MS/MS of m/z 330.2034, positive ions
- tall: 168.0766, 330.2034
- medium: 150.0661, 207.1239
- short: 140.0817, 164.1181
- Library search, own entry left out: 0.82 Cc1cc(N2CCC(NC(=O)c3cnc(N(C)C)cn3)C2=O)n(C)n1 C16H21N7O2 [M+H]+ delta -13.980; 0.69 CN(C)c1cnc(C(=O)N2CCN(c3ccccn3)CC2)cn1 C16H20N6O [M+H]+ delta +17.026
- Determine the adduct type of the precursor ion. [M+H]+
- neutral_monoisotopic_mass: 329.1964
- Candidate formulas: C12H28FN3O6 (-0.3 ppm), C16H23N7O (-0.9 ppm), C11H23F4N7 (+3.1 ppm), C15H27N3O5 (+3.2 ppm), C13H24FN7O2 (-4.3 ppm); 9 CHNOPSFCl formulas within 5 ppm
- Neutral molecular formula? C16H23N7O
- Exercise: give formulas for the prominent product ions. 207.1239 C10H15N4O+; 150.0661 C7H8N3O+
- Annotated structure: CCn1cnnc1C1CCCN(C(=O)c2cnc(N(C)C)cn2)C1
- Instrument: Orbitrap ID-X
- Collision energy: NCE 20
